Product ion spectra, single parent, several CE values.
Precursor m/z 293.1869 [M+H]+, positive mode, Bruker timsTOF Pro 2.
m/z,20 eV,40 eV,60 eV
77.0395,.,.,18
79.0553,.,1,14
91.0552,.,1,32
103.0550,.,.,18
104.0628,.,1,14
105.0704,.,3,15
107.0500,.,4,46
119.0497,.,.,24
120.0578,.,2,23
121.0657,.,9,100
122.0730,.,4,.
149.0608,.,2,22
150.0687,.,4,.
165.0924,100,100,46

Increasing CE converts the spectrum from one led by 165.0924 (C10H13O2+) to one led by 121.0657 (C8H9O+).
1. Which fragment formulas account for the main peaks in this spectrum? 165.0924 C10H13O2+; 149.0608 C9H9O2+; 121.0657 C8H9O+; 120.0578 C8H8O+; 119.0497 C8H7O+; 107.0500 C7H7O+; 105.0704 C8H9+; 104.0628 C8H8+
2. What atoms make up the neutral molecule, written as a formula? C16H24N2O3
3. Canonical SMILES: COc1cc(C)c(CN(C)C(=O)C2CCNC2)cc1OC
